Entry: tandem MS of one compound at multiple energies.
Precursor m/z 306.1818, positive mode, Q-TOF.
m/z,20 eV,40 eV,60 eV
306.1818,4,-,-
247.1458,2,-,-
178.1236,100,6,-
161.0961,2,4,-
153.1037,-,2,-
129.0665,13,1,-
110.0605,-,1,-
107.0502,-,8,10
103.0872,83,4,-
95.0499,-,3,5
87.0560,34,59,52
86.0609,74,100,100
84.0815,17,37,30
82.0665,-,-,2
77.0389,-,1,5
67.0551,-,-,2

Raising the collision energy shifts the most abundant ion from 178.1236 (C11H16NO+) to 86.0609 (C4H8NO+).
Question: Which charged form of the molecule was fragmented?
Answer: [M+H]+
Question: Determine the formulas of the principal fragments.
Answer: 178.1236 C11H16NO+; 129.0665 C5H9N2O2+; 107.0502 C7H7O+; 103.0872 C4H11N2O+; 87.0560 C3H7N2O+; 86.0609 C4H8NO+; 84.0815 C5H10N+
Question: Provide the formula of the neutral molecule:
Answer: C16H23N3O3
Question: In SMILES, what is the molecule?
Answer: CC(=O)NCCNC(=O)NC1CCCC1Oc1ccccc1
